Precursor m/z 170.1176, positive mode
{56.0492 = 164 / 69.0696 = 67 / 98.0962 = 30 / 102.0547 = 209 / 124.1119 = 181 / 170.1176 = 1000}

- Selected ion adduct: [M+H]+
- exact_mass_neutral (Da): 169.1103
- Give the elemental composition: C9H15NO2
- Note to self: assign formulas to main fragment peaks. 124.1119 C8H14N+, 102.0547 C4H8NO2+, 56.0492 C3H6N+
- What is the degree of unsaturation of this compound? 3
- Notes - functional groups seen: carboxylic acid, tertiary amine
- Annotated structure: O=C(O)C1CCN1C1CCCC1
- Name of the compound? 1-cyclopentylazetidine-2-carboxylic Acid
- Instrument: Orbitrap ID-X
- Collision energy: 20% (normalized)
